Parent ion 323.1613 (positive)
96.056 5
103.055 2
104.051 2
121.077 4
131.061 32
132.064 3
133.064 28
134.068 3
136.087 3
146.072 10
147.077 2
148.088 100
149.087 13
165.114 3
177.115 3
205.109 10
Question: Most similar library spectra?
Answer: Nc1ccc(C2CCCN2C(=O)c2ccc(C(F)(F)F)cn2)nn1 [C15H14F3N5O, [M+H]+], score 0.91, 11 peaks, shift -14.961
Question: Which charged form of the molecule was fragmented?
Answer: [M+H]+
Question: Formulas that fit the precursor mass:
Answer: C17H18N6O (-0.6 ppm), C9H22N8O3S (+1.4 ppm), C12H18F4N6 (+3.5 ppm), C13H26N2O5S (-6.9 ppm), C13H24ClFN4O2 (-9.8 ppm); 39 CHNOPSFCl formulas within 10 ppm
Question: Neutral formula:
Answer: C17H18N6O
Question: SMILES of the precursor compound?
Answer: Nc1ccc(C2CCCN2C(=O)Cn2ncc3ccccc32)nn1
Question: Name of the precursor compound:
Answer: 1-[2-(6-aminopyridazin-3-yl)pyrrolidin-1-yl]-2-(1H-indazol-1-yl)ethan-1-one
Question: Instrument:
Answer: Bruker timsTOF Pro 2
Question: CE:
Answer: 40 eV
Question: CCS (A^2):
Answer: 174.4
